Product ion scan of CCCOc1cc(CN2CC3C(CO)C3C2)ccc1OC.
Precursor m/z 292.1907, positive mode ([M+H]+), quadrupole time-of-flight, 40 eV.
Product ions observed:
179.1074 36 C11H15O2+
137.0602 100 C8H9O2+
122.0371 16 C7H6O2+
109.0651 2 C7H9O+
94.0418 5 C6H6O+
CCS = 179.9
